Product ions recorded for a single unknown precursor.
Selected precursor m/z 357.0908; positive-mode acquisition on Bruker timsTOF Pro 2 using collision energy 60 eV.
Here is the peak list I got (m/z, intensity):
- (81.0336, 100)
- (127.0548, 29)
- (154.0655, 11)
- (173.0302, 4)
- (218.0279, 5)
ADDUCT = [M+H]+
PRECURSOR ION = C18H17N2O4S+
FRAGMENTS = 218.0279 C11H8NO2S+, 173.0302 C10H7NS+, 154.0655 C11H8N+, 127.0548 C10H7+, 81.0336 C5H5O+
FORMULA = C18H16N2O4S
SMILES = o1cccc1CNC(=O)CCN1c2cccc3cccc(c23)S1(=O)=O
